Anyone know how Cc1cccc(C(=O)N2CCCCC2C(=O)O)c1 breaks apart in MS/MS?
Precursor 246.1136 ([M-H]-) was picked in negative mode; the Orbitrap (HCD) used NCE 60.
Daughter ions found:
High (30-100%): 91.0549 [C7H7-]	108.0451 [C6H6NO-]	110.0608 [C6H8NO-]	158.0606 [C10H8NO-]	198.0919 [C13H12NO-]. Mid (5-30%): 41.9982 [CNO-]	80.0502 [C5H6N-]	146.0607 [C9H8NO-]	171.0682 [C11H9NO-]	196.0761 [C13H10NO-]	200.1076 [C13H14NO-]. Low (0-5%): 92.0502 [C6H6N-].
